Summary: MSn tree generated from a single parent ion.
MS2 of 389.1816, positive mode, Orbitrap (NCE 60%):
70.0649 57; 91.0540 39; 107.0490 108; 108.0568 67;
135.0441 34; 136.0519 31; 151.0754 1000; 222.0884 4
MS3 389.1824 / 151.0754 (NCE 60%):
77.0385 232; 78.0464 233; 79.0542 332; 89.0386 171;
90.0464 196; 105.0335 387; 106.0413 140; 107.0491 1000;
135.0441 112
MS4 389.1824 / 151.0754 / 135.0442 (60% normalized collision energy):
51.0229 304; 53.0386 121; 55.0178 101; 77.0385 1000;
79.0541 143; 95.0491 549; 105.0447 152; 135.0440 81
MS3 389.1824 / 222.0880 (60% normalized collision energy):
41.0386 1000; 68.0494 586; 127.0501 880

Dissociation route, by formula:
C19H25N4O5+, minus C10H14N4O3 gives C9H11O2+, minus CH4 gives C8H7O2+
C19H25N4O5+, minus C9H13NO2 gives C10H12N3O3+
Q: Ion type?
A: [M+H]+
Q: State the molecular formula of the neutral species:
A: C19H24N4O5
Q: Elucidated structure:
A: COc1ccc(CNC(=O)N2CCC(Oc3nccnc3OC)C2)cc1OC
